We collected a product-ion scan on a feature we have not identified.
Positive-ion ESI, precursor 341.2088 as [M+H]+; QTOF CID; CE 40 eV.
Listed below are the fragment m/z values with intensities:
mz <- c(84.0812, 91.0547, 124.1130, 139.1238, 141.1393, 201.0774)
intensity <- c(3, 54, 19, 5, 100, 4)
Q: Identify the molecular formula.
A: C18H24N6O
Q: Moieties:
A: tertiary amine, urea, benzene ring, piperazine, pyrrolidine
Q: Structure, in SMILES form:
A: CC1CN2CCCC2CN1C(=O)Nc1cn(Cc2ccccc2)nn1
Q: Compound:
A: N-(1-benzyl-1H-1,2,3-triazol-4-yl)-3-methyl-octahydropyrrolo[1,2-a]pyrazine-2-carboxamide
